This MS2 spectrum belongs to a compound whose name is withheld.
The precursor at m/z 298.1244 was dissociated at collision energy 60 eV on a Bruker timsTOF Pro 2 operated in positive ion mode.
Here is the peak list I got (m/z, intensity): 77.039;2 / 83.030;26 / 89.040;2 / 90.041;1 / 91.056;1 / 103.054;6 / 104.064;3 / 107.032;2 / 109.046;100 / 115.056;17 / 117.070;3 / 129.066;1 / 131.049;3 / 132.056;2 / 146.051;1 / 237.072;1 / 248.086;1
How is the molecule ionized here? [M+H-NH3]+. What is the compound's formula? C18H19FN2O2. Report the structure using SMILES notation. COc1cccc2c1CCC2(N)C(=O)NCc1cccc(F)c1.
